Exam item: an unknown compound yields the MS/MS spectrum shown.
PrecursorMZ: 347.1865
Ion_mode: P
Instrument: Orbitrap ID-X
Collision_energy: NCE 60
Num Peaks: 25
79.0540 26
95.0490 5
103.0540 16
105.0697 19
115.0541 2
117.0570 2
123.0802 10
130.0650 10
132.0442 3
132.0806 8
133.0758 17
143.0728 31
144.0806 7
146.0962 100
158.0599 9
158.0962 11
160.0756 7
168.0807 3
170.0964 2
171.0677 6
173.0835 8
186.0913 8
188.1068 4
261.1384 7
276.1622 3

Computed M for [M+H]+: 347.1865 - 1.0073 = 346.1792
Within 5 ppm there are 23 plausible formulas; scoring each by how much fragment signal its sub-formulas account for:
C21H22N4O -0.4 ppm, 100%
C11H20F2N10O +0.8 ppm, 97%
C18H23FN4O2 -3.7 ppm, 97%
The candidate C21H22N4O wins on explained fragment intensity; error -0.4 ppm, RDBE 13.
Peak-by-peak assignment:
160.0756 C10H10NO+, loss of C11H13N3
158.0599 C10H8NO+, loss of C11H15N3
144.0806 C10H10N+, loss of C11H13N3O
143.0728 C10H9N+, loss of C11H14N3O
132.0806 C9H10N+, loss of C12H13N3O
130.0650 C9H8N+, loss of C12H15N3O
105.0697 C8H9+, loss of C13H14N4O
103.0540 C8H7+, loss of C13H16N4O
79.0540 C6H7+, loss of C15H16N4O
Structure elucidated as CCc1ccc(-n2nnc(C(=O)N3CCCc4ccccc43)c2C)cc1; its formula is C21H22N4O.
